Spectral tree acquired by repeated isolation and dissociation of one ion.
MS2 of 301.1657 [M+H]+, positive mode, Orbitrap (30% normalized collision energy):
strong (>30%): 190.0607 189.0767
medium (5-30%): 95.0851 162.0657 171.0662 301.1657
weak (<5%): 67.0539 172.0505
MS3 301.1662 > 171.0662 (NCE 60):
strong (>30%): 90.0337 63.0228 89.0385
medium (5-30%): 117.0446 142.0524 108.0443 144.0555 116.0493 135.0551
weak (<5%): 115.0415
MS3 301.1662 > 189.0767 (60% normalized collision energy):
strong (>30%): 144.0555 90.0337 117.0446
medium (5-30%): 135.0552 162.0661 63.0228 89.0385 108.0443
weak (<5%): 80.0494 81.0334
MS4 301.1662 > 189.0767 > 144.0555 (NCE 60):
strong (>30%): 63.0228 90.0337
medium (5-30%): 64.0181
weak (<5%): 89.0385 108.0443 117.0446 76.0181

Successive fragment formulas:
C16H21N4O2+ -(C7H14O2)-> C9H7N4+
C16H21N4O2+ -(C7H12O)-> C9H9N4O+ -(CH3NO)-> C8H6N3+
- Give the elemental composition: C16H20N4O2
- Tentative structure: O=C(NC1CCC(CO)CC1)c1ccc(-c2cn[nH]c2)cn1
